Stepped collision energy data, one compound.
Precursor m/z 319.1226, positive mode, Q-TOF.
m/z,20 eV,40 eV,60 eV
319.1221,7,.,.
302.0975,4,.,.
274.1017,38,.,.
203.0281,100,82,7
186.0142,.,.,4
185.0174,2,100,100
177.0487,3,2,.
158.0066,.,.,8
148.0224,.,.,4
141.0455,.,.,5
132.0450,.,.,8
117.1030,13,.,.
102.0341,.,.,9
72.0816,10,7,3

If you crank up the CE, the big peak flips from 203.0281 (C10H7N2OS+) to 185.0174 (C10H5N2S+).
Question: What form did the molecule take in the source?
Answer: [M+H]+
Question: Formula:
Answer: C15H18N4O2S
Question: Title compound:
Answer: (2S)-3-methyl-2-{[(3-phenyl-1,2-thiazol-4-yl)carbamoyl]amino}butanamide
Question: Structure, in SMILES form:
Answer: CC(C)C(NC(=O)Nc1csnc1-c1ccccc1)C(N)=O
